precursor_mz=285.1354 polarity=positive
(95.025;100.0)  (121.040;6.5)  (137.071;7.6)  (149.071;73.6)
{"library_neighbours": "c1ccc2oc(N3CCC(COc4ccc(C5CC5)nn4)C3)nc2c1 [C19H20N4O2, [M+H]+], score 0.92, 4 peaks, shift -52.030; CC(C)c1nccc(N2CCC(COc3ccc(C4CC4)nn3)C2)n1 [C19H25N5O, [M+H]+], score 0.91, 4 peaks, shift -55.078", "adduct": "[M+H]+", "formula": "C15H16N4O2", "smiles": "O=C(c1cnn(C2CCC2)c1)N1CCOc2ncccc21", "instrument": "Bruker timsTOF Pro 2", "collision_energy": "40 eV", "ccs": "171.3"}
